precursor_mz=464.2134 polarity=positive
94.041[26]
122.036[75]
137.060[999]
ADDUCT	[M+NH4]+
CANDIDATE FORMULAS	C21H34O6S2 (-0.2 ppm), C24H28ClF5 (-0.9 ppm), C21H26N4O7 (-1.3 ppm), C20H30O11 (+1.7 ppm), C19H31ClF4N2OS (+3.1 ppm); 103 CHNOPSFCl formulas within 5 ppm
FORMULA	C20H30O11
PRECURSOR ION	C20H34NO11+
FRAGMENTS	137.060 C8H9O2+; 122.036 C7H6O2+
RDBE	6
CLASS	Benzenoids / Benzene and substituted derivatives
SMILES	CCC(C)(O)C(O)C(=O)OCc1ccc(OC2OC(CO)C(O)C(O)C2O)c(OC)c1
INSTRUMENT	Orbitrap ID-X
COLLISION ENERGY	NCE 60%
